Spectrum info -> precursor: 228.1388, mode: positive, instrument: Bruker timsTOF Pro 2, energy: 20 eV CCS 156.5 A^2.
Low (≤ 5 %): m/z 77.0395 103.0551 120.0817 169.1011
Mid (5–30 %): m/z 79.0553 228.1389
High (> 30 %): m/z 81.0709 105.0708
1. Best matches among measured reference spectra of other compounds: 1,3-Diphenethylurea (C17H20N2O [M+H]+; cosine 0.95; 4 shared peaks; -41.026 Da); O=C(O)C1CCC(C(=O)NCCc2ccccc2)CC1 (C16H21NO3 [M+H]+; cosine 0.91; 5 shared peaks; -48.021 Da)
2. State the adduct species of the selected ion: [M+H-CH3OH]+
3. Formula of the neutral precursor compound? C16H21NO2
4. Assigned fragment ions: 105.0708 C8H9+, 81.0709 C6H9+, 79.0553 C6H7+
5. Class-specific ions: 77.0395 = phenyl
6. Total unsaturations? 7
7. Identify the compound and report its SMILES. C(OC)c1cccc(CNC(=O)CC2C=CCC2)c1
8. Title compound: 2-(cyclopent-2-en-1-yl)-N-{[3-(methoxymethyl)phenyl]methyl}acetamide
